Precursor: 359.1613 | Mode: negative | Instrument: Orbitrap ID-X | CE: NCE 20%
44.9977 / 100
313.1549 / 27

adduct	[M+HCOO]-
neutral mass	314.1630
formula	C18H22N2O3
neutral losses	CH2O2 (formic acid from the adduct) to 313.1549
groups	amide, methoxy, benzene ring, pyridine
smiles	COCCOc1cc(C(=O)NCCCc2ccccc2)ccn1
